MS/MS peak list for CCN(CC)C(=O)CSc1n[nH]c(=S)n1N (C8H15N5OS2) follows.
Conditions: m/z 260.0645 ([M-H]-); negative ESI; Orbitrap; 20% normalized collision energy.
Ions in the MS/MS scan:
(57.975,4),(115.008,7),(145.972,100),(186.974,10),(260.063,13)
